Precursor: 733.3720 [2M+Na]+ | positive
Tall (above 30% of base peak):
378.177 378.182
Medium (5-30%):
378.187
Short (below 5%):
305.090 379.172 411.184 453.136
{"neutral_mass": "355.1896", "formula": "C20H25N3O3", "smiles": "O=C(Cn1ccc2ccccc21)N1CCCC(C(=O)N2CCOCC2)C1", "name": "2-(1H-indol-1-yl)-1-[3-(morpholine-4-carbonyl)piperidin-1-yl]ethan-1-one", "instrument": "Bruker timsTOF Pro 2", "collision_energy": "20 eV", "ccs": "255.1"}
